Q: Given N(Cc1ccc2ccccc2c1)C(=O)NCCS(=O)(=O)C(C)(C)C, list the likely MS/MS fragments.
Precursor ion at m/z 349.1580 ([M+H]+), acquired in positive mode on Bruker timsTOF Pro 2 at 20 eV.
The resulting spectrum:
peak_mz 92.017; intensity 3 / peak_mz 110.027; intensity 67 / peak_mz 112.023; intensity 3 / peak_mz 141.070; intensity 52 / peak_mz 166.090; intensity 100 / peak_mz 168.087; intensity 5 / peak_mz 349.158; intensity 2
